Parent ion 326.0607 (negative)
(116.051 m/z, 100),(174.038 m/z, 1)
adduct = [M-H]-
neutral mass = 327.0678
candidate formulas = C16H13N3O3S (+0.7 ppm), C8H17F3NO7P (-4.6 ppm), C18H14ClNO3 (+5.4 ppm), C12H19ClFNO4S (-8.4 ppm); 76 CHNOPSFCl formulas within 10 ppm
formula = C16H13N3O3S
rdbe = 12
smiles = c1ccccc1-n1nc(C(=O)OC)cc1C(=O)Nc1ccsc1
instrument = Bruker timsTOF Pro 2
collision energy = 60 eV
ccs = 180.3
